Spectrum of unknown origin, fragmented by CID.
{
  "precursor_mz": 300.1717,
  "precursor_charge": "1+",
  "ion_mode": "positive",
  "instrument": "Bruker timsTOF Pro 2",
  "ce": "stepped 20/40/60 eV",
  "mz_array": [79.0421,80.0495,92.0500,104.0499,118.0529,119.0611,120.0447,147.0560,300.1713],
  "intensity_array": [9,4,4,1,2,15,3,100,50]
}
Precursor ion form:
[M+H]+
Note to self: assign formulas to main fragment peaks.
147.0560 C8H7N2O+; 119.0611 C7H7N2+; 79.0421 C5H5N+
Formula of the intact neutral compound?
C17H21N3O2
How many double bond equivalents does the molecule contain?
9
Identify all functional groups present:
amide; pyridine
Structural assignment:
CC1(C)CCCCC1NC(=O)c1cc(-c2ccncc2)on1
Compound:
N-(2,2-dimethylcyclohexyl)-5-(pyridin-4-yl)-1,2-oxazole-3-carboxamide
